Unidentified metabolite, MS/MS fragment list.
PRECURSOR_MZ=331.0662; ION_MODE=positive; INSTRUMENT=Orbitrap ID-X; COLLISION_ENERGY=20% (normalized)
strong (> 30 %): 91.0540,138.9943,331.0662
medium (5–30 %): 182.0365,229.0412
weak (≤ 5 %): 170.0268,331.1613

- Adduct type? [M+H]+
- Molecular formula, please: C17H15ClN2OS
- Moieties: amide, thioether, benzene ring, aryl chloride
- Molecular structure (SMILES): O=C(c1ccccc1Cl)N1CCN=C1SCc1ccccc1
